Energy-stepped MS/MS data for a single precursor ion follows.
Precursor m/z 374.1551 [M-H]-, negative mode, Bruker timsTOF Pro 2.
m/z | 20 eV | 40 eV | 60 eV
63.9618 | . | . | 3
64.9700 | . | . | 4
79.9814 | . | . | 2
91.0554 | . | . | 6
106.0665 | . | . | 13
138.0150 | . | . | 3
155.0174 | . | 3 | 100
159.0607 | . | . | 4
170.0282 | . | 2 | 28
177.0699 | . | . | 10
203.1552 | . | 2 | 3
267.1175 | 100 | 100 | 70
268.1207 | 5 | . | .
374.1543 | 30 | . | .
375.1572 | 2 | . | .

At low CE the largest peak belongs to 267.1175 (C13H19N2O2S-); by high CE, 155.0174 (C7H7O2S-) is largest.
{"fragments": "267.1175 C13H19N2O2S-; 177.0699 C6H13N2O2S-; 170.0282 C7H8NO2S-; 155.0174 C7H7O2S-; 106.0665 C7H8N-", "formula": "C19H25N3O3S", "smiles": "Cc1ccc(S(=O)(=O)NCC2CCCN(Cc3ncccc3O)C2)cc1", "name": "N-({1-[(3-hydroxypyridin-2-yl)methyl]piperidin-3-yl}methyl)-4-methylbenzene-1-sulfonamide"}
